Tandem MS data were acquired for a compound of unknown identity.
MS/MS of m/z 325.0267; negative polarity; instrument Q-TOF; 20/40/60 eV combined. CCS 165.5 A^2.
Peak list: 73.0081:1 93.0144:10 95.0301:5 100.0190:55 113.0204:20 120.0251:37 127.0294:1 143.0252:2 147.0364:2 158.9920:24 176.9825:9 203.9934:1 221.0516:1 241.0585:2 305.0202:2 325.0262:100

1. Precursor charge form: [M-H]-
2. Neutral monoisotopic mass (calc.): 326.0337
3. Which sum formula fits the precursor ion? C14H8F3N2O2S-
4. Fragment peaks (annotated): 176.9825 C6H3F2O2S-, 158.9920 C6H4FO2S-, 120.0251 C7H3FN-, 113.0204 C6H3F2-, 100.0190 C7H2N-, 95.0301 C6H4F-, 93.0144 C6H2F-
5. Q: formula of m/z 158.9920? C6H4FO2S-
6. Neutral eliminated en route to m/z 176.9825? C8H5FN2
7. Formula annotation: C14H9F3N2O2S
8. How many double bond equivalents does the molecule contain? 10
9. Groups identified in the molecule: nitrile; sulfonamide; benzene ring; aryl fluoride
10. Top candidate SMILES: N#Cc1ccc(F)c(CNS(=O)(=O)c2cc(F)ccc2F)c1
11. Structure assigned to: N-[(5-cyano-2-fluorophenyl)methyl]-2,5-difluorobenzene-1-sulfonamide
